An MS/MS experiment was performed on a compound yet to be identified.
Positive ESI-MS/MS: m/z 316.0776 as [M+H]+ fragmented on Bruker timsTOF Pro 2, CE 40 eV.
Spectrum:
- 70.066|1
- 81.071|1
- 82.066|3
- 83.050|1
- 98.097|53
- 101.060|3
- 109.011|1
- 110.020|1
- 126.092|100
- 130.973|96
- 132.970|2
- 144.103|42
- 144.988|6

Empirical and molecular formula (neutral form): C14H18ClNO3S. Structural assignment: c1(CCC(=O)N2CCCC(C(=O)O)C2C)cc(Cl)cs1. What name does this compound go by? rac-(2R,3R)-1-[3-(4-chlorothiophen-2-yl)propanoyl]-2-methylpiperidine-3-carboxylic acid.
